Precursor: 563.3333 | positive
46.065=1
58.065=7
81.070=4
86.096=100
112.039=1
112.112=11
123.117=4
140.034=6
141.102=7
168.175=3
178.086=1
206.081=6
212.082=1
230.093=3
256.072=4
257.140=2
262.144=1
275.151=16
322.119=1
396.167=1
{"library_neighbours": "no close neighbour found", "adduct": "[M+H]+", "neutral_mass": "562.3268", "formula": "C31H42N6O4", "smiles": "CCN1C(C)(C)CC(Oc2ccc(C(=O)Nc3ccc(NC(=O)Nc4cc(C(C)(C)C)on4)cc3)nc2)CC1(C)C", "instrument": "Orbitrap ID-X", "collision_energy": "NCE 45%"}
